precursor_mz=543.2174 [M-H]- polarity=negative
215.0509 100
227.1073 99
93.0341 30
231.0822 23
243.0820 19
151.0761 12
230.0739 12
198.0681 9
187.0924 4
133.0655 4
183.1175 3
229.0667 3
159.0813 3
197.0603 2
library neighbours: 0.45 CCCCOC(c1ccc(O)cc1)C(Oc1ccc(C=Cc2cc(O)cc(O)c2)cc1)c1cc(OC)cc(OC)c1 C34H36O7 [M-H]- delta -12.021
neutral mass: 544.2261
formula: C33H33FO6
class: Benzene and substituted derivatives / Diphenylethers
name: Etalocib
smiles: CCCc1c(OCCCOc2cc(O)c(-c3ccc(F)cc3)cc2CC)cccc1Oc1ccccc1C(=O)O
instrument: Orbitrap ID-X
collision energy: NCE 60%
